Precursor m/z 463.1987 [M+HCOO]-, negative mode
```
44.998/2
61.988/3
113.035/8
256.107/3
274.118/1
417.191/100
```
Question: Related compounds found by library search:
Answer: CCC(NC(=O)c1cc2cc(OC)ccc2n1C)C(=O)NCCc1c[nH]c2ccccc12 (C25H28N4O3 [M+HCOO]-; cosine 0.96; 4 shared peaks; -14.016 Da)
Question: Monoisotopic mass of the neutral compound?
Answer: 418.2005
Question: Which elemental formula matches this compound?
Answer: C24H26N4O3
Question: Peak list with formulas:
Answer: 417.191 C24H25N4O3-
Question: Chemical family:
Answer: Carboxylic acids and derivatives
Question: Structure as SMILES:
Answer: COc1ccc2c(c1)cc(C(=O)NC(C)C(=O)NCCc1c[nH]c3ccccc13)n2C
Question: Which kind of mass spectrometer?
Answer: Orbitrap ID-X
Question: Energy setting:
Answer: 20% (normalized)
